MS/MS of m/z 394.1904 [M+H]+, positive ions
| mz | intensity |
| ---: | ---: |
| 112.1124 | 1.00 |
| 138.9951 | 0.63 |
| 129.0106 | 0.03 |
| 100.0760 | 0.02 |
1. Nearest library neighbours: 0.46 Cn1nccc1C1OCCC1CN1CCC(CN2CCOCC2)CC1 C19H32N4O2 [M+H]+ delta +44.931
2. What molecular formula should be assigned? C20H28ClN3O3
3. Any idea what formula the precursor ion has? C20H29ClN3O3+
4. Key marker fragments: 100.0760 = methylene-morpholinium
5. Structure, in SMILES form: O=C(NCC(=O)N1CCC(CCN2CCOCC2)CC1)c1cccc(Cl)c1
6. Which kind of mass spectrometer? Orbitrap ID-X
7. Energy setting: NCE 60
